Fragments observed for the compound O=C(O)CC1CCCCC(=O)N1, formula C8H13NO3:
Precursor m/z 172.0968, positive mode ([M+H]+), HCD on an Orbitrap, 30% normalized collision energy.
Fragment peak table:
67.0543 : 6; 69.0699 : 26; 81.0699 : 7; 84.0809 : 19; 109.0650 : 12; 112.0758 : 100; 154.0864 : 15; 172.0972 : 9
